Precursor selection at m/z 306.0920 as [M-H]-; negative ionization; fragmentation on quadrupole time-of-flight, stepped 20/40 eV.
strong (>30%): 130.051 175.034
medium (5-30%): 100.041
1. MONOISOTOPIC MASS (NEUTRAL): 307.0991
2. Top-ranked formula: C14H17N3O3S
3. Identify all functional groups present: alcohol; urea; benzene ring; thiazole
4. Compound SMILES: CC(CO)(CO)NC(=O)Nc1ncc(-c2ccccc2)s1
